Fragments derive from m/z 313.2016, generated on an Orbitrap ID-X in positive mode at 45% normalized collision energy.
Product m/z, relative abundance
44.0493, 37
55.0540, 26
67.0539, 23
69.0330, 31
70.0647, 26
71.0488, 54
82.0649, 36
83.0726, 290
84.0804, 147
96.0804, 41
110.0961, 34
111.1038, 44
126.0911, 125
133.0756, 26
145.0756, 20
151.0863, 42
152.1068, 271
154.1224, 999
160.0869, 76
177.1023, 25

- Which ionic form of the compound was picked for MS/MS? [M+NH4]+
- Which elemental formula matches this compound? C18H21N3O
- Please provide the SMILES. C1CN(C2CC2)c2ccccc2N1C(=O)c1cc[nH]c1CC
